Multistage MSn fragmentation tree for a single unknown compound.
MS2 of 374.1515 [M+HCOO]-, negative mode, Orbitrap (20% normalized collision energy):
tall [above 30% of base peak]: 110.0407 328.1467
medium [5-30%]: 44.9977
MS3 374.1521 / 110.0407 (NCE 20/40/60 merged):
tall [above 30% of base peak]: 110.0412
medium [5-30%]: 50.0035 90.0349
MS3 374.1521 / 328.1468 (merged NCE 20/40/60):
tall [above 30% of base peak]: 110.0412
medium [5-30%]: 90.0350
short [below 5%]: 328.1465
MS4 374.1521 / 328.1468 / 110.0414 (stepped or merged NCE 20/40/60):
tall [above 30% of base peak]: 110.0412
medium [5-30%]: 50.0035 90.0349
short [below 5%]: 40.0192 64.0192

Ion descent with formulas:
C19H21FN3O4-, minus C13H16N2O4 gives C6H5FN-
C19H21FN3O4-, minus CH2O2 gives C18H19FN3O2-, minus C12H14N2O2 gives C6H5FN-
Question: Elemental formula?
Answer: C18H20FN3O2
Question: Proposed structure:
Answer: COc1ccccc1N1CCC(NC(=O)Nc2cccc(F)c2)C1
